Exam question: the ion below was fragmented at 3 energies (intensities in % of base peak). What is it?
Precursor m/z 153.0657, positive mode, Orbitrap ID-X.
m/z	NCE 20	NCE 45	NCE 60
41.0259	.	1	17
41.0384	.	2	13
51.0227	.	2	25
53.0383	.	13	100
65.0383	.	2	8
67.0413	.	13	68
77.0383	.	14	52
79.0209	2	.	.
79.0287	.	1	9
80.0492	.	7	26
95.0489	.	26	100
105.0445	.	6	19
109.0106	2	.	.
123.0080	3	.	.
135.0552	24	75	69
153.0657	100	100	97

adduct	[M+H]+
fragments	135.0552 C7H7N2O+; 105.0445 C6H5N2+; 41.0384 C3H5+
formula	C7H8N2O2
smiles	O=C(O)c1n[nH]c2c1CCC2
